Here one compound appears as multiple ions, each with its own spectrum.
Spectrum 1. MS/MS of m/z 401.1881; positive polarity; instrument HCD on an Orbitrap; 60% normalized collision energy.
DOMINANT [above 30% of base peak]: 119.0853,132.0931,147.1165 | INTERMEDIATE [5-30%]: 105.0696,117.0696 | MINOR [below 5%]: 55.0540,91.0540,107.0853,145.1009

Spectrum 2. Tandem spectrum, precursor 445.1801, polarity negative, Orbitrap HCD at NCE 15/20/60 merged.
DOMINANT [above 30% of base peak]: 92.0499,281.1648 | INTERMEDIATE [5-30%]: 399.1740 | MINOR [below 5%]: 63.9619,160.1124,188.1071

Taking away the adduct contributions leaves 400.1808 from 401.1881 as [M+H]+; 400.1819 from 445.1801 as [M+HCOO]-.
formula	C22H28N2O3S
fragments	from the [M+H]+ precursor, 147.1165 C11H15+, 132.0931 C10H12+, 119.0853 C9H11+, 117.0696 C9H9+, 91.0540 C7H7+
smiles	CC(C)(C)c1ccc(CN(C(=O)Nc2ccccc2)C2CCS(=O)(=O)C2)cc1
name	1-(4-tert-butylbenzyl)-1-(1,1-dioxidotetrahydrothiophen-3-yl)-3-phenylurea
